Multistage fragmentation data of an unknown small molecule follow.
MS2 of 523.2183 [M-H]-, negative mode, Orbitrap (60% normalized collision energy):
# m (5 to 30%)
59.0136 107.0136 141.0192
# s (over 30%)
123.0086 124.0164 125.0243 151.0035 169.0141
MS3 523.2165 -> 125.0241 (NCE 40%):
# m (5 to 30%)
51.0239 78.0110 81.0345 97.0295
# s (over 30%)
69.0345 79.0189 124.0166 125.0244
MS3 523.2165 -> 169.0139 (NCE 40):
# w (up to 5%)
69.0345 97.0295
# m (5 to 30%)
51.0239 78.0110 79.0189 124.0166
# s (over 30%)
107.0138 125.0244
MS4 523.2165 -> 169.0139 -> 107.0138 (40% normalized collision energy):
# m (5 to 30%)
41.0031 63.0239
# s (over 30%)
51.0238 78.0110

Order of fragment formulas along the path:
C26H35O11- -(C20H30O8)-> C6H5O3-
C26H35O11- -(C19H30O6)-> C7H5O5- -(CH2O3)-> C6H3O2-
{"formula": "C26H36O11", "class": "Lipids and lipid-like molecules > Fatty Acyls > Fatty acyl glycosides", "smiles": "CC1=CC(=O)CC(C)(C)C1CCC(C)OC1OC(COC(=O)c2cc(O)c(O)c(O)c2)C(O)C(O)C1O"}
